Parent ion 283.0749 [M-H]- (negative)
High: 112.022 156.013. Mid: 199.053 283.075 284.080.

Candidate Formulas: C12H16N2O4S (-3.2 ppm), C11H14FN4O2P (-5.9 ppm), C15H15F3S (-8.7 ppm), C9H14F6O3 (-8.9 ppm), C17H13FO3 (-9.5 ppm); 43 CHNOPSFCl formulas within 10 ppm
Formula: C12H16N2O4S
Rdbe: 6
Smiles: c1(C(=O)N2CCOC(CC(=O)O)C2)nc(C)sc1C
Instrument: Bruker timsTOF Pro 2
Collision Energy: stepped 20/40/60 eV
Ccs: 183.5
